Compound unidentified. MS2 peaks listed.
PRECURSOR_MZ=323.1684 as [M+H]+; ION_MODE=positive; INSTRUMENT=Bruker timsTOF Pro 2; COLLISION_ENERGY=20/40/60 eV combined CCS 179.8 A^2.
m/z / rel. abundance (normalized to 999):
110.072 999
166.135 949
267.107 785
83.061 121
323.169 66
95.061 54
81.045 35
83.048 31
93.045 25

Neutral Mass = 322.1605
Precursor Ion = C16H21F2N4O+
Fragments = 267.107 C12H13F2N4O+; 95.061 C5H7N2+
Neutral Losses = C4H8 (butene) to 267.107
Formula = C16H20F2N4O
Rdbe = 8
Groups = amide; benzene ring; pyrazole; aryl fluoride
Smiles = CC(Nc1cnn(C(C)(C)C)c1)C(=O)Nc1ccc(F)cc1F
Name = 2-[(1-tert-butyl-1H-pyrazol-4-yl)amino]-N-(2,4-difluorophenyl)propanamide
